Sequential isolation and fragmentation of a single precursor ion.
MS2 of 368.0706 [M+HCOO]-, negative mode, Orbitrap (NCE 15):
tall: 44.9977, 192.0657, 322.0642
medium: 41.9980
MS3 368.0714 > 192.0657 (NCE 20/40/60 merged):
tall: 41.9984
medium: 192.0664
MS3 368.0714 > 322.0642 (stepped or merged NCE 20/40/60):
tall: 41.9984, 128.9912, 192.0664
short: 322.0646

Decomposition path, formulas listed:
C17H16ClFNO5- -(C7H6ClFO2)-> C10H10NO3-
C17H16ClFNO5- -(CH2O2)-> C16H14ClFNO3-
FORMULA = C16H15ClFNO3
SMILES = O=C(NCC1(O)CCCc2occc21)c1c(F)cccc1Cl
